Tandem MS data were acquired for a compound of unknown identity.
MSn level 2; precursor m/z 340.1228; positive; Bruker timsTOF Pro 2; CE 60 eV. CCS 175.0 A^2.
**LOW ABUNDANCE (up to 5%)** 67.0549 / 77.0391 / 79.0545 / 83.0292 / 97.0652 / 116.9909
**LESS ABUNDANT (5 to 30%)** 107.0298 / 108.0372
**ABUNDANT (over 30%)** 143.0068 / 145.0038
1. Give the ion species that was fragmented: [M+H]+
2. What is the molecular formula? C16H19ClFN3O2
3. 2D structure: Cc1noc(C(NCc2cc(Cl)ccc2F)C2CCOCC2)n1
